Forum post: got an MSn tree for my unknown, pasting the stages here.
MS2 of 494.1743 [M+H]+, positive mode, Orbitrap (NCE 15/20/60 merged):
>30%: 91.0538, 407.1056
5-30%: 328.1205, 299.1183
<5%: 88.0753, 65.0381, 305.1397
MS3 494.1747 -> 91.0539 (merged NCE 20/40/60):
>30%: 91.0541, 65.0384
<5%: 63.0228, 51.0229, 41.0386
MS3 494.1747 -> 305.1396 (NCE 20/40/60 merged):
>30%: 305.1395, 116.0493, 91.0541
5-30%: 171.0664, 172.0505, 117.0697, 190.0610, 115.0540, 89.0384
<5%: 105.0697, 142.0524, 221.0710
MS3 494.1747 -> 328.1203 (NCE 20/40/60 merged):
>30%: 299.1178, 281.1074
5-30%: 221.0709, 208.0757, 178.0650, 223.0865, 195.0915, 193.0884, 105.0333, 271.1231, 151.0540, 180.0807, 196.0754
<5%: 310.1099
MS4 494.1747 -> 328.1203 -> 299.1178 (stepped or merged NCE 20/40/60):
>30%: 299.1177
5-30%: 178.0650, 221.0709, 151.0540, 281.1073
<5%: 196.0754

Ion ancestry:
C26H28N3O5S+ -(C19H21N3O5S)-> C7H7+
1. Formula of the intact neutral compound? C26H27N3O5S
2. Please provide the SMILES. c1ccc(C(=O)Nc2ccccc2C(=O)N2CCOCC2)c(N(Cc2ccccc2)S(C)(=O)=O)c1
